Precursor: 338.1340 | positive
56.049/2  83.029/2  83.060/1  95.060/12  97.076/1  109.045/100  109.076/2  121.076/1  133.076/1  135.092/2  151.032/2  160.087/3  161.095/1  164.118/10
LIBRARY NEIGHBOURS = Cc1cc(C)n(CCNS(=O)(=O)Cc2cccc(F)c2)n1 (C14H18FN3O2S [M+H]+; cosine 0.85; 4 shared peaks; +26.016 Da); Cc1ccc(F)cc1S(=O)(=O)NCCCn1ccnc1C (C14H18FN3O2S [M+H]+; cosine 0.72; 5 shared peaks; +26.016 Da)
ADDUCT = [M+H]+
CANDIDATE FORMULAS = C17H24NO2PS (+0.6 ppm), C16H17F6N (+0.6 ppm), C16H20FN3O2S (+2.1 ppm), C16H23N3OS2 (-4.5 ppm), C11H21ClFN7S (+4.6 ppm); 26 CHNOPSFCl formulas within 5 ppm
FORMULA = C16H20FN3O2S
FRAGMENTS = 164.118 C9H14N3+; 109.045 C7H6F+; 95.060 C5H7N2+
SMILES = Cn1ccc(C2CCCN(S(=O)(=O)Cc3ccccc3F)C2)n1
INSTRUMENT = Orbitrap ID-X
COLLISION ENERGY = 60% (normalized)
